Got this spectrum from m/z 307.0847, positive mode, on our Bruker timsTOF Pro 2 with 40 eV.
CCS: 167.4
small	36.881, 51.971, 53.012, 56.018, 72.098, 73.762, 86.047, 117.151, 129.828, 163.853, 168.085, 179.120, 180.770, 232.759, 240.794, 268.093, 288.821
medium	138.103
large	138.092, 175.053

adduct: [M+H-H2O]+
neutral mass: 324.0877
candidate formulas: C15H17ClN2O4 (+0.9 ppm), C13H22ClO5P (-4.2 ppm), C10H17ClF4N2O3 (+5.0 ppm), C11H21N2O5PS (-8.9 ppm); 73 CHNOPSFCl formulas within 10 ppm
formula: C15H17ClN2O4
smiles: O=C(CCn1c(=O)oc2cc(Cl)ccc21)N(CCO)C1CC1
name: 3-(6-chloro-2-oxo-2,3-dihydro-1,3-benzoxazol-3-yl)-N-cyclopropyl-N-(2-hydroxyethyl)propanamide
